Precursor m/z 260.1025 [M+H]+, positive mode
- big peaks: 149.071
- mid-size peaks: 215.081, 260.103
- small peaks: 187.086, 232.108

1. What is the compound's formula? C13H13N3O3
2. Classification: Organoheterocyclic compounds > Isoindoles and derivatives > Isoindolines
3. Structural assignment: Nc1cccc2c1CN(C1CCC(=O)NC1=O)C2=O
4. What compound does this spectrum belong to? Lenalidomide
5. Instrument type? Orbitrap ID-X
6. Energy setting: 15% (normalized)
